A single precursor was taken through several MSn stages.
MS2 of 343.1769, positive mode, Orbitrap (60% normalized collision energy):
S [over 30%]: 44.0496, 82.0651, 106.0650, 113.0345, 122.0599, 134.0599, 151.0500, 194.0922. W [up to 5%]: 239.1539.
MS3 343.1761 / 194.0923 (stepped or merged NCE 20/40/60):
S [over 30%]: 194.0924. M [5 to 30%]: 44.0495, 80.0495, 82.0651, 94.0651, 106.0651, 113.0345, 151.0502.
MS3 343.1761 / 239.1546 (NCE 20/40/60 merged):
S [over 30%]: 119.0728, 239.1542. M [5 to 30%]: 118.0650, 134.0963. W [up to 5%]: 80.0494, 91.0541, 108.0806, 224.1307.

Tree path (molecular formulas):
C18H23N4O3+, minus C9H11NO gives C9H12N3O2+
Adduct	[M+H]+
Formula	C18H22N4O3
Smiles	Cc1cc(C)cc(NC(=O)CN2CCC(c3cc(=O)[nH]c(=O)[nH]3)C2)c1
